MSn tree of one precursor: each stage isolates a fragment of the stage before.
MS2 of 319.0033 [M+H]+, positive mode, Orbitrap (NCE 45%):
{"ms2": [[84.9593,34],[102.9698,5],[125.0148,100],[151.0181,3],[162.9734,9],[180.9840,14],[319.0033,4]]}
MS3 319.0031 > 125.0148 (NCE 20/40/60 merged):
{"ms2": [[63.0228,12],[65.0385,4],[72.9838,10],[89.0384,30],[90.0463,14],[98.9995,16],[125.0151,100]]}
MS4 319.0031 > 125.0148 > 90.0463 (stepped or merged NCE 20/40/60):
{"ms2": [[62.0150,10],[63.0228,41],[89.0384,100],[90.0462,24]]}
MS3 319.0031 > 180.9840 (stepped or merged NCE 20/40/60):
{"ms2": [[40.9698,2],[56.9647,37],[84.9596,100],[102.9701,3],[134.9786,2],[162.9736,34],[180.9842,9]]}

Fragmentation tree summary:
C11H7ClF3N4S+ -(C4HF3N4S)-> C7H6Cl+ -(Cl)-> C7H6+
Best-fit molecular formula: C11H6ClF3N4S. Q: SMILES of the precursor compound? FC(F)(F)c1nnc2sc(Cc3ccccc3Cl)nn12.
